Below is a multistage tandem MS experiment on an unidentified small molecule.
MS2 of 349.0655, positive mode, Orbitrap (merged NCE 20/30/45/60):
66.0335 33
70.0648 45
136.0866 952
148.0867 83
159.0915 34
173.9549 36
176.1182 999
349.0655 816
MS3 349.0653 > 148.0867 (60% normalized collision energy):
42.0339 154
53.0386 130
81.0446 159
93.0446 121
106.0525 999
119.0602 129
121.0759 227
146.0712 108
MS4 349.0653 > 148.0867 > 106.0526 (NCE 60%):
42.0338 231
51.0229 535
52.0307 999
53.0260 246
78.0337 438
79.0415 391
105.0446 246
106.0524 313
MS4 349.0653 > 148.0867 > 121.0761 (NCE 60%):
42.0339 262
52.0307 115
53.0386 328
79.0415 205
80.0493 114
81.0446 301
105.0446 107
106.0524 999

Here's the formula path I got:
C15H18BrN4O+ -(C7H8BrNO)-> C8H10N3+ -(C2H4N)-> C6H6N2+
C15H18BrN4O+ -(C7H8BrNO)-> C8H10N3+ -(CHN)-> C7H9N2+
{"adduct": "[M+H]+", "formula": "C15H17BrN4O", "smiles": "Cc1ncnc(N2CCC(Oc3ccncc3Br)C2)c1C"}
